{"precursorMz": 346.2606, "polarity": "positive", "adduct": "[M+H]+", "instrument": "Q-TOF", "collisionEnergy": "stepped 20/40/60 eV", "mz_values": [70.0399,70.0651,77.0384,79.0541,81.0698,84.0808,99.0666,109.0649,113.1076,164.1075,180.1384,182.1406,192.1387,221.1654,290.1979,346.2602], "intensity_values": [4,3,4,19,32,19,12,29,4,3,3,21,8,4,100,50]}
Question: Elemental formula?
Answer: C19H31N5O
Question: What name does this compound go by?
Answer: N-[(1-tert-butyl-1H-1,2,4-triazol-5-yl)methyl]-1-{spiro[2.3]hexane-1-carbonyl}piperidin-4-amine
Question: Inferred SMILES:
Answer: CC(C)(C)n1ncnc1CNC1CCN(C(=O)C2CC23CCC3)CC1
